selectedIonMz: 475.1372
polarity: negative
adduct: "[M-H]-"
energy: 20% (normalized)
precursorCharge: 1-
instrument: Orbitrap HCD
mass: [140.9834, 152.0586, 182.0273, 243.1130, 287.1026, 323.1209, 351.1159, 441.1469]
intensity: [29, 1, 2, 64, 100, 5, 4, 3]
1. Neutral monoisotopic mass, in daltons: 476.1440
2. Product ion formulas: 351.1159 C20H19N2O2S-, 323.1209 C19H19N2OS-, 287.1026 C15H15N2O4-, 243.1130 C14H15N2O2-, 140.9834 C6H5S2-
3. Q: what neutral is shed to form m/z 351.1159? C3H8O3S
4. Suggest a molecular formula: C23H28N2O5S2
5. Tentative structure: CCOC(=O)C(CCc1ccccc1)NC1CSC(c2cccs2)CN(CC(=O)O)C1=O
6. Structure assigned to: Temocapril
